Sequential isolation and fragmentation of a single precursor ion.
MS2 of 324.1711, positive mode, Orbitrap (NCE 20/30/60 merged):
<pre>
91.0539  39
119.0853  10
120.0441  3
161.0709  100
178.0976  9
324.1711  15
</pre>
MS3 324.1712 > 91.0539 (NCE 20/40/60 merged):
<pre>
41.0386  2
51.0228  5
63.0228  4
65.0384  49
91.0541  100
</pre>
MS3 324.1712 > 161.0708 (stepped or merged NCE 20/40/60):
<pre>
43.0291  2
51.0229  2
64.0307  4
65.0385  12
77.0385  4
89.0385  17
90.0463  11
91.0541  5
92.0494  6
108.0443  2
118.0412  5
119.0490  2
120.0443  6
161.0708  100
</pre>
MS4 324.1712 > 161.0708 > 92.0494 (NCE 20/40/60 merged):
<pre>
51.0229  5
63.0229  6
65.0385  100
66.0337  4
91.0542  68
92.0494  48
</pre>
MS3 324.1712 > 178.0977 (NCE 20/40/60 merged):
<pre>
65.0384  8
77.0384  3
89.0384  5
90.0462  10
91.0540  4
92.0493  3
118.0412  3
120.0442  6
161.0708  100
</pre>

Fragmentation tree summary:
C19H22N3O2+ -(C12H15N3O2)-> C7H7+
C19H22N3O2+ -(C10H13NO)-> C9H9N2O+
C19H22N3O2+ -(C10H10O)-> C9H12N3O+
Q: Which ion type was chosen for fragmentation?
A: [M+H]+
Q: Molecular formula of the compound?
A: C19H21N3O2
Q: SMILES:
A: CCC(C(=O)NCc1cc(-c2ccco2)n(C)n1)c1ccccc1
